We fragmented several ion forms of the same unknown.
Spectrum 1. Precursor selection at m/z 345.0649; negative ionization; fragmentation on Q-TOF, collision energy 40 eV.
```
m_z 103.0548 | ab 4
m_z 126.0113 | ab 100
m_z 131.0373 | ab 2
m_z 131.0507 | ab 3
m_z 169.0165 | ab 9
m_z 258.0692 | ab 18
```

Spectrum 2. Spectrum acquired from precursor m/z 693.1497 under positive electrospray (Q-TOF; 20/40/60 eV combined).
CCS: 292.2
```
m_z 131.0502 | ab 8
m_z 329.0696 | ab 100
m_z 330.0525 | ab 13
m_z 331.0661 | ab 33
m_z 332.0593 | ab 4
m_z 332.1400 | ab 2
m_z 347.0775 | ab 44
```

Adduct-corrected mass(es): 346.0722 from 345.0649 as [M-H]-; 346.0712 from 693.1497 as [2M+H]+.
1. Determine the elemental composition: C17H15ClN2O4
2. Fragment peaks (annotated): from the [2M+H]+ precursor, 330.0525 C17H13ClNO4+, 329.0696 C17H14ClN2O3+, 131.0502 C9H7O+
3. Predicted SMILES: NC(=O)c1cc(NC(=O)CCc2ccc(C(=O)O)cc2)ccc1Cl
